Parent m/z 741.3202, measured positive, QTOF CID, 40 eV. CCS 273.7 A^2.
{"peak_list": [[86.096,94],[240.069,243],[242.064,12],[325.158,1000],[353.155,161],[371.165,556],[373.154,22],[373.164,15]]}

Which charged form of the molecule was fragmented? [2M+H]+. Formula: C17H26N2O5S. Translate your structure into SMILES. CCN(CC)S(=O)(=O)c1ccc(C(=O)NC(C(=O)O)C(C)(C)C)cc1.
